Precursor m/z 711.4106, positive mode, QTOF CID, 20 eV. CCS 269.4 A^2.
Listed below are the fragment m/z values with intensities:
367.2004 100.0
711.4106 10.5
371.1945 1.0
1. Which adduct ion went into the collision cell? [2M+Na]+
2. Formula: C20H28N2O3
